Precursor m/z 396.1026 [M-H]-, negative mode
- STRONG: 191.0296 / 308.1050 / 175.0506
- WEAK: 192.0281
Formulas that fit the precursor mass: C20H19N3O4S (+0.6 ppm), C14H24ClF4NO3S (-0.7 ppm), C22H21Cl2N3 (-3.5 ppm); 162 CHNOPSFCl formulas within 10 ppm. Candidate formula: C20H19N3O4S. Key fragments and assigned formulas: 191.0296 C9H7N2OS-. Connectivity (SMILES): CC(Sc1nc2ccccc2c(=O)n1C)C(=O)Nc1ccc2c(c1)OCCO2. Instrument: Bruker timsTOF Pro 2. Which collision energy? 20 eV. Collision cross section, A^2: 204.3.
